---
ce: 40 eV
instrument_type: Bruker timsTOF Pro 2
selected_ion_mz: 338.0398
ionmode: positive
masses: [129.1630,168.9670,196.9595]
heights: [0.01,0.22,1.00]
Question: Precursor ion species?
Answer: [M+H-NH3]+
Question: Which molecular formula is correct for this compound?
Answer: C15H19BrN2O3
Question: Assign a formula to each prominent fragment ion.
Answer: 196.9595 C8H6BrO+
Question: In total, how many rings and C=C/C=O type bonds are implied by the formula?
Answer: 7
Question: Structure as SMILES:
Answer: COCC1(C(N)=O)CCCN1C(=O)c1ccc(C)c(Br)c1
